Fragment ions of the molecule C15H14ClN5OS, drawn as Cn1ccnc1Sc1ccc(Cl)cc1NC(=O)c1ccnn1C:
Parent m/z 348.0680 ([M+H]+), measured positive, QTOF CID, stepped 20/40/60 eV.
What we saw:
(109.0405, 73) (C5H5N2O+);
(113.0178, 6);
(183.9625, 2) (C7H3ClNOS+);
(266.0155, 16) (C11H9ClN3OS+);
(298.0859, 5);
(330.0580, 9) (C15H13ClN5S+);
(348.0684, 100) (C15H15ClN5OS+)
CCS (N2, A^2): 179.8
